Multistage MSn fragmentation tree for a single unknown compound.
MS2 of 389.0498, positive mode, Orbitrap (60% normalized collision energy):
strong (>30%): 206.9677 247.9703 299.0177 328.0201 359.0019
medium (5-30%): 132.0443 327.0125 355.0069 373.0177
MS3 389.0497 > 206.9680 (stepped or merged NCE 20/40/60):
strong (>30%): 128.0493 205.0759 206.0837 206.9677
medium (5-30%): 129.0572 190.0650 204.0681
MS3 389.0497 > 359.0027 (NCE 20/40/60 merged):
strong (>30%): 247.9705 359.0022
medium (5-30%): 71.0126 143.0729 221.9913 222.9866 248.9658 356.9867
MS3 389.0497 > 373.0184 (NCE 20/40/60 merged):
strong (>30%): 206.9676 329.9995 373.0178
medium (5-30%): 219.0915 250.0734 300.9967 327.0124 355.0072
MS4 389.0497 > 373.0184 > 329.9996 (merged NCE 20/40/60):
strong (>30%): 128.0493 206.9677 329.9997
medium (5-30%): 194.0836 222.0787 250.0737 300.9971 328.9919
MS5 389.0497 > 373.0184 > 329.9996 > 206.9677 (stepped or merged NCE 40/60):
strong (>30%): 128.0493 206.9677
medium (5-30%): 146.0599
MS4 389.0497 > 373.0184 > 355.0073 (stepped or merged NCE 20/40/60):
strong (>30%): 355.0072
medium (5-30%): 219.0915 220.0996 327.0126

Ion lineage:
C18H18BrN2O3+ -(C9H12NO3)-> C9H6BrN+
C18H18BrN2O3+ -(C2H6)-> C16H12BrN2O3+
C18H18BrN2O3+ -(CH4)-> C17H14BrN2O3+ -(C2H3O)-> C15H11BrN2O2+ -(C6H5NO2)-> C9H6BrN+
C18H18BrN2O3+ -(CH4)-> C17H14BrN2O3+ -(H2O)-> C17H12BrN2O2+
- Ionization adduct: [M+H]+
- Neutral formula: C18H17BrN2O3
- Annotated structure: O(C)c1c(OC)cc(Nc2ccnc3ccc(Br)cc23)cc1OC
- So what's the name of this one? SGC-GAK-1
